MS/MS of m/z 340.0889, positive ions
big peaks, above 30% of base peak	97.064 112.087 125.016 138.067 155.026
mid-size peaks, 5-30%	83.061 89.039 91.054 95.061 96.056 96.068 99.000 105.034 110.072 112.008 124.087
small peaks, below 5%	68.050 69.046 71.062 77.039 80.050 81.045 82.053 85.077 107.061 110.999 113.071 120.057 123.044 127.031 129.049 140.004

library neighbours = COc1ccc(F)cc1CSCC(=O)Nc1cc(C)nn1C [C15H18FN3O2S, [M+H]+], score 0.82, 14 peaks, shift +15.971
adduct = [M+H]+
formula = C15H18ClN3O2S
precursor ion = C15H19ClN3O2S+
fragments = 138.067 C6H8N3O+, 125.016 C7H6Cl+, 112.087 C5H10N3+
smiles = COc1ccc(Cl)c(CSCC(=O)Nc2cc(C)nn2C)c1
instrument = Bruker timsTOF Pro 2
collision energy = 60 eV
ccs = 169.9
